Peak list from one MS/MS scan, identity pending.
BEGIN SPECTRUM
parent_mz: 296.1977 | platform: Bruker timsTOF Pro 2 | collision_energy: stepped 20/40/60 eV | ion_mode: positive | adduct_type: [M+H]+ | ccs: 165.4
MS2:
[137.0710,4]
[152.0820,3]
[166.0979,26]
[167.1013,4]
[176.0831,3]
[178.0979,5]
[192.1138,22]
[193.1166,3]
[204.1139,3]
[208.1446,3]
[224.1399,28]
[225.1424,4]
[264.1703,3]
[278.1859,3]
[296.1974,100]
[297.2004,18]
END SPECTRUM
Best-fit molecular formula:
C15H25N3O3
Structural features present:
methoxy; aniline nitrogen; morpholine; pyrimidine
Canonical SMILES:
CC1(C)CN(c2nc(C)nc(OC)c2C)CC(COC)O1
Known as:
4-(6-methoxy-2,5-dimethylpyrimidin-4-yl)-6-(methoxymethyl)-2,2-dimethylmorpholine
